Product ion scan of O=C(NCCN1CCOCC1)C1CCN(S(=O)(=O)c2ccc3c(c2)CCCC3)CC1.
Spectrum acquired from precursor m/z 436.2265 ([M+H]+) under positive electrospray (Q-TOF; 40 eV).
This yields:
82.0653 2 C5H8N+
112.0765 8 C6H10NO+
114.0919 5 C6H12NO+
131.0862 6 C10H11+
153.1027 9 C8H13N2O+
154.1101 6 C8H14N2O+
195.0481 6 C10H11O2S+
224.0742 2 C11H14NO2S+
278.1212 3 C15H20NO2S+
349.1586 100 C18H25N2O3S+
351.1584 9
436.2271 14 C22H34N3O4S+
